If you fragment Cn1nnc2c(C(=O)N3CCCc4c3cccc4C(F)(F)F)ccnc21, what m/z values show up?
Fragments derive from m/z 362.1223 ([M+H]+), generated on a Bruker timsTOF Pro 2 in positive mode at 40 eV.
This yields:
high [30-100%]: 161.0464. mid [5-30%]: 78.0348	179.0572. low [0-5%]: 133.0511	105.0454.
Ion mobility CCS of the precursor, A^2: 177.4
